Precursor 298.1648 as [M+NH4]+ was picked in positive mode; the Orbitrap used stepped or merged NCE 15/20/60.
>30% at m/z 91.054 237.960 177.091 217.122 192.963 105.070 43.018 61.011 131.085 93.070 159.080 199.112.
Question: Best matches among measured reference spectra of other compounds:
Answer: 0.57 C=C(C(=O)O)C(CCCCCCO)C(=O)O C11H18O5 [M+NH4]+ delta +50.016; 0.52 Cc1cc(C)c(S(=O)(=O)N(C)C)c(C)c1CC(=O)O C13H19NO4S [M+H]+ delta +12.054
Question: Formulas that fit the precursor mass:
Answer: C15H20O5 (-0.4 ppm), C9H21N4O4P (+3.3 ppm), C16H21FOS (+4.5 ppm); 11 CHNOPSFCl formulas within 5 ppm
Question: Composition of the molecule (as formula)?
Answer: C15H20O5
Question: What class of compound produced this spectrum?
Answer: Lipids and lipid-like molecules > Prenol lipids
Question: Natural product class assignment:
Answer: Terpenoids > Sesquiterpenoids > Arteminisin
Question: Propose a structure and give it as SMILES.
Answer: O1OC23C4OC(=O)C(=C)C2CCC(C)C3CCC1(C)O4
Question: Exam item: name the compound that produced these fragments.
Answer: Artemisitene
Question: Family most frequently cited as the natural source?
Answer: Asteraceae
